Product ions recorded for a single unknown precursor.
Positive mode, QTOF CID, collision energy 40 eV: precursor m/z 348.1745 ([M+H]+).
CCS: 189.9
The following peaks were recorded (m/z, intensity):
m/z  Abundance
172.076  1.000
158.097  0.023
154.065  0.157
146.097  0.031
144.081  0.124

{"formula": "C18H25N3O2S", "smiles": "CCn1c(C(=O)N2CCN(CCS(C)=O)CC2)cc2ccccc21"}
